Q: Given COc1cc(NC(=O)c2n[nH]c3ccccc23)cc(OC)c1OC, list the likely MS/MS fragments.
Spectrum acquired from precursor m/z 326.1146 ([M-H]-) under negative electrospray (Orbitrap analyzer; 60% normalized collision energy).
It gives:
152.034 (1000); 117.045 (154) C7H5N2-; 296.067 (75) C15H10N3O4-; 137.011 (57); 264.040 (49);
252.077 (41) C14H10N3O2-; 124.040 (28); 109.016 (26); 225.053 (23); 253.060 (23);
236.045 (22); 237.053 (22)
